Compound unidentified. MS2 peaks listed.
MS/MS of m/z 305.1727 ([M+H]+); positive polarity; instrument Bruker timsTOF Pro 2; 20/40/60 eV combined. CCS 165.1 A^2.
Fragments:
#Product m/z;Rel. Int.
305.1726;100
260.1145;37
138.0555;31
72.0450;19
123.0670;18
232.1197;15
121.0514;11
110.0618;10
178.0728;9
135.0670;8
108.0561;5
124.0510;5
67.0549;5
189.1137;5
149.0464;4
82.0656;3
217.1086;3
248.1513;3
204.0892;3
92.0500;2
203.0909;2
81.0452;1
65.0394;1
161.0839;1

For [M+H]+ the neutral molecule weighs 305.1727 - 1.0073 = 304.1654.
At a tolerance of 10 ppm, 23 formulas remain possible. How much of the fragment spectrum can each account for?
C14H20N6O2 +2.1 ppm, 100%
C12H25N4O3P -3.3 ppm, 84%
C9H21ClN10 +4.9 ppm, 85%
Evidence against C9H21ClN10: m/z 110.0618 is matched only by C6H8NO+ from C14H20N6O2.
In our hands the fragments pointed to C14H20N6O2: +2.1 ppm, RDBE 8.
Given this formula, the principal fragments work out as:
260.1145 C12H14N5O2+, loss of dimethylamine or ethylamine (C2H7N)
232.1197 C11H14N5O+, loss of C3H7NO
123.0670 C5H7N4+, loss of C9H14N2O2
121.0514 C5H5N4+, loss of C9H16N2O2
72.0450 C3H6NO+, loss of C11H15N5O
With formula C14H20N6O2, the structure that explains the spectrum is CN(C)C(=O)N1CCC(c2nc(-c3nccn3C)no2)CC1.
